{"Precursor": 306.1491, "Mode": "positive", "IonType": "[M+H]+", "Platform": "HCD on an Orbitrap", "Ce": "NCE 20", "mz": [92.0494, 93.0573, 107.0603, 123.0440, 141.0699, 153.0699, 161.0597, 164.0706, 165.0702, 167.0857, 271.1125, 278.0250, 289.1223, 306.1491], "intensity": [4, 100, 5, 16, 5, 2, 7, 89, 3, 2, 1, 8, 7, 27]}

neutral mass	305.1416
candidate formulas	C11H21FN5O2P (+0.4 ppm), C20H19NO2 (+0.8 ppm), C12H23N3O4S (+2.9 ppm); 14 CHNOPSFCl formulas within 5 ppm
formula	C20H19NO2
fragments	164.0706 C9H10NO2+, 123.0440 C7H7O2+, 93.0573 C6H7N+
